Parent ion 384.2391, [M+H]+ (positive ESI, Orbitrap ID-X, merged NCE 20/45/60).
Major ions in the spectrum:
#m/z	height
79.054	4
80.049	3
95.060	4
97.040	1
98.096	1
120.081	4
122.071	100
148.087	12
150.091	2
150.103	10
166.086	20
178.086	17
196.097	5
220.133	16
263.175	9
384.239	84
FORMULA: C21H29N5O2
SMILES: O=C1C2C3CCC(C3)C2C(=O)N1CCCCN1CCN(c2ncccn2)CC1
NAME: Tandospirone
